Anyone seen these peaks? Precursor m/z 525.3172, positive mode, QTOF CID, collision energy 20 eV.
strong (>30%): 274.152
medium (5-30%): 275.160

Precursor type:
[2M+Na]+
Chemical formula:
C13H21N3O2
For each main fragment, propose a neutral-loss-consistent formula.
274.152 C13H21N3NaO2+
